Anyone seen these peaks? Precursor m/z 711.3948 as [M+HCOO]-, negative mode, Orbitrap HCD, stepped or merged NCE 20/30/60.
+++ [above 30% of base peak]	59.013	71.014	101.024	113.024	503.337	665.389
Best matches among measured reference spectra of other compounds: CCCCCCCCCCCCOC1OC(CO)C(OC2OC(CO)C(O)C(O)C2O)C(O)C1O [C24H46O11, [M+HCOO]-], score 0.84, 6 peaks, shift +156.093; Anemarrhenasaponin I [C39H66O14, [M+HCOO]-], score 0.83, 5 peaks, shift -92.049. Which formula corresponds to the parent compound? C36H58O11. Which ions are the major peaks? 665.389 C36H57O11-, 71.014 C3H3O2-, 59.013 C2H3O2-. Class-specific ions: 113.024 = hexuronic-acid or hexose ring fragment; 59.013 = acetate or sugar cross-ring ion. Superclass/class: Prenol lipids / Terpene glycosides. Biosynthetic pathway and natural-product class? Terpenoids > Triterpenoids. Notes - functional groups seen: carboxylic acid, alcohol, glycoside. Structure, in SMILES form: CC1(C)CCC2(C(=O)O)CCC3(C)C(=CCC4C5(C)CC(O)C(OC6OC(CO)C(O)C(O)C6O)C(C)(CO)C5C(O)CC43C)C2C1. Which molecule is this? 3-(Hexopyranosyloxy)-2,6,23-trihydroxyolean-12-en-28-oic acid. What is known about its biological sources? Planchonella obovata, Madhuca longifolia.
